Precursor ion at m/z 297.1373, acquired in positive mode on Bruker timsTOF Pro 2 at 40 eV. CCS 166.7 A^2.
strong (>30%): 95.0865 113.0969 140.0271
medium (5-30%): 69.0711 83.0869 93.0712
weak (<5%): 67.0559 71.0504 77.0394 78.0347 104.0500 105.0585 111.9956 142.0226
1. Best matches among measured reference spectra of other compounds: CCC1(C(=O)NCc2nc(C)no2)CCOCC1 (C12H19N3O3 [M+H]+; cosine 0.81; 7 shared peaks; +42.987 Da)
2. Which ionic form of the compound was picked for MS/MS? [M+H]+
3. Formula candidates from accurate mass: C11H22FN2O4P (-0.3 ppm), C13H20N4O2S (-2.3 ppm), C15H21ClN2O2 (+2.9 ppm), C10H21FN4O3S (-6.1 ppm); 29 CHNOPSFCl formulas within 10 ppm
4. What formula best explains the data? C15H21ClN2O2
5. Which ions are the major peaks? 140.0271 C7H7ClN+, 113.0969 C7H13O+, 104.0500 C7H6N+, 95.0865 C7H11+, 93.0712 C7H9+, 83.0869 C6H11+, 71.0504 C4H7O+, 69.0711 C5H9+
6. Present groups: amide, pyridine, aryl chloride
7. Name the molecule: N-[(1S)-1-(5-chloropyridin-2-yl)ethyl]-4-ethyloxane-4-carboxamide
8. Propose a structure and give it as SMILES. CCC1(C(=O)NC(C)c2ccc(Cl)cn2)CCOCC1
